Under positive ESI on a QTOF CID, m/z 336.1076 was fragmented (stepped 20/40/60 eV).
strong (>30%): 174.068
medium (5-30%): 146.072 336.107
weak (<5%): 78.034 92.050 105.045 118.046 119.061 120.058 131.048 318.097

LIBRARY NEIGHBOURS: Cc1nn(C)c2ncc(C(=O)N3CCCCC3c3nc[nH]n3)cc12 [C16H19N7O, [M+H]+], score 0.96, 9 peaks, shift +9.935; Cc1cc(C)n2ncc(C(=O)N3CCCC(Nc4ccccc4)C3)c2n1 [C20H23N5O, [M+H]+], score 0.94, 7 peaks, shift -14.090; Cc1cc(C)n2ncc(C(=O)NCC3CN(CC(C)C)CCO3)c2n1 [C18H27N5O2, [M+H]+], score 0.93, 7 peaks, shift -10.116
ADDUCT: [M+H]+
FORMULA: C15H12F3N5O
SMILES: Cc1nn(C)c2ncc(C(=O)Nc3cc(C(F)(F)F)ccn3)cc12
